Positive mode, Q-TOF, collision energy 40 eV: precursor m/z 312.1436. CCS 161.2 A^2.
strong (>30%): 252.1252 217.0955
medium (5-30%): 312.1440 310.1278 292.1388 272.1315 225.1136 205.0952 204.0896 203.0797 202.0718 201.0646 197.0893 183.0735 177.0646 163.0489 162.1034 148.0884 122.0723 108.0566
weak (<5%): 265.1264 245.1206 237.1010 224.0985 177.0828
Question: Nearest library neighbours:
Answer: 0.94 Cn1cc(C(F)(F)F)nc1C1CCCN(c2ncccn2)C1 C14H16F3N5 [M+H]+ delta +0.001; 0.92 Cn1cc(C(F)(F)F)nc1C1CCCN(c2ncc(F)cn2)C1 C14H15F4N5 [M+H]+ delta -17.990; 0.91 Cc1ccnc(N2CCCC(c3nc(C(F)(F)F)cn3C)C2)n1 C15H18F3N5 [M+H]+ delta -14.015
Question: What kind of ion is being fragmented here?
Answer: [M+H]+
Question: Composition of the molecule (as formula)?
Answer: C14H16F3N5
Question: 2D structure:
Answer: Cn1cc(C(F)(F)F)nc1C1CCCN(c2cnccn2)C1
